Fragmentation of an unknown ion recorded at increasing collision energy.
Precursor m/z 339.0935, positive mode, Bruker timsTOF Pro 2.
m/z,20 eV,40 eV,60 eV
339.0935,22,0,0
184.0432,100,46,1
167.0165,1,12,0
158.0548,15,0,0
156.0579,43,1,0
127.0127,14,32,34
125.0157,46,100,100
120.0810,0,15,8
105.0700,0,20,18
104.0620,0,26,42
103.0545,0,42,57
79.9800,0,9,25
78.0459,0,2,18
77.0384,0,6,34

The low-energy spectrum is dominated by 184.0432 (C8H10NO2S+), the high-energy spectrum by 125.0157 (C7H6Cl+).
ADDUCT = [M+H]+
FORMULA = C16H19ClN2O2S
SMILES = c1cc(C(C)N(C)Cc2ccc(Cl)cc2)cc(S(N)(=O)=O)c1
